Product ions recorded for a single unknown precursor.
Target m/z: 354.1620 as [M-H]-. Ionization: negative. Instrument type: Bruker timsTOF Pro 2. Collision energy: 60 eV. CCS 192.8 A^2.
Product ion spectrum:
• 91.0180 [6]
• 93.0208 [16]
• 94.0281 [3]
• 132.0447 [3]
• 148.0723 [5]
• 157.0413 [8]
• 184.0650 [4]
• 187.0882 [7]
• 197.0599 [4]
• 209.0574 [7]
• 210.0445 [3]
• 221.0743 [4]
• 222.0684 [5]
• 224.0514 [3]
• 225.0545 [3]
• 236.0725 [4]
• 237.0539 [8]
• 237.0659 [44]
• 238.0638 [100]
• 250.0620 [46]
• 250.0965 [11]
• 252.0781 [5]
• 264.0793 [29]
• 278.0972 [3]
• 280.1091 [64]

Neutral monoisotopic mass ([M-H]-): 354.1620 + 1.0073 = 355.1693 Da
Only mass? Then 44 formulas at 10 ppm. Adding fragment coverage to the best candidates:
C20H22FN3O2 -0.9 ppm, 99%
C15H23ClFN7 +1.5 ppm, 97%
C13H19F2N9O +3.4 ppm, 93%
C16H18FN9 +6.6 ppm, 96%
While C20H22FN3O2 and C15H23ClFN7 explain an equal share of the peaks, the assignment goes to C20H22FN3O2 (-0.9 ppm, RDBE 11).
Fragment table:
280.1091 C16H14N3O2-, loss of C4H7F
264.0793 C15H10N3O2-, loss of C5H11F
250.0965 C15H12N3O-, loss of C5H9FO
250.0620 C14H8N3O2-, loss of C6H13F
238.0638 C13H8N3O2-, loss of C7H13F
237.0659 C14H9N2O2-, loss of C6H12FN
93.0208 C5H3NO-, loss of C15H18FN2O
The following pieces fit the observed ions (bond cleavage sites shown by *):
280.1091 *Oc1cc(C(=O)Nc2c(*)cccc2N2CCCC2)ccn1
93.0208 *Oc1cc(*)ccn1
Taken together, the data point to 2-cyclobutoxy-N-[2-fluoro-6-(pyrrolidin-1-yl)phenyl]pyridine-4-carboxamide (C20H22FN3O2; O=C(Nc1c(F)cccc1N1CCCC1)c1ccnc(OC2CCC2)c1).
